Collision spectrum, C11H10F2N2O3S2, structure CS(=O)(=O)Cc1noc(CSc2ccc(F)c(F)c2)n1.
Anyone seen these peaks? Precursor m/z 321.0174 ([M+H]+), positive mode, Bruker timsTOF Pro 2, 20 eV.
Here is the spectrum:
HIGH (over 30%): 159.008; 321.018
MID (5 to 30%): 176.026; 242.033
LOW (up to 5%): 97.040; 174.019; 202.014
